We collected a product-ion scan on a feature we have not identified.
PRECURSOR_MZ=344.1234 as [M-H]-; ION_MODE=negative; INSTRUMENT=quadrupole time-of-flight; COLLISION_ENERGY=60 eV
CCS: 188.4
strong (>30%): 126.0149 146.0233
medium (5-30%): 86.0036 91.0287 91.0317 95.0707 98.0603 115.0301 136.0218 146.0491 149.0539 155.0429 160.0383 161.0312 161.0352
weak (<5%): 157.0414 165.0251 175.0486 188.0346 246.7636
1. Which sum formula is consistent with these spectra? C15H18F3N3O3
2. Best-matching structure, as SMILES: O=C(CN1CCCCC(O)C1=O)NCc1cccc(C(F)(F)F)n1
